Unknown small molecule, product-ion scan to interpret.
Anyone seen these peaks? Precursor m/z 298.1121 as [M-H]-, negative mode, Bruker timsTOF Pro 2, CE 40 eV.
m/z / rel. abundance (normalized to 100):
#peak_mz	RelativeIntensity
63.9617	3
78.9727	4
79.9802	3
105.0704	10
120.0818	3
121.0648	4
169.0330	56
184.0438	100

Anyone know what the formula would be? C14H21NO4S
Molecular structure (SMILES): CCc1ccccc1S(=O)(=O)NC(CC(C)C)C(=O)O
